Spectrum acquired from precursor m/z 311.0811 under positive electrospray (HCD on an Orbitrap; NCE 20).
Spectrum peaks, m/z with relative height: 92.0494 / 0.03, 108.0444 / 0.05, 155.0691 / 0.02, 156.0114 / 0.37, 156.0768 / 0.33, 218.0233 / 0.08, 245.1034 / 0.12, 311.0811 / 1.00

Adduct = [M+H]+
Formula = C12H14N4O4S
Class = Benzenoids > Benzene and substituted derivatives > Benzenesulfonamides
Name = sulfadimethoxine
Smiles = COc1cc(NS(=O)(=O)c2ccc(N)cc2)nc(OC)n1
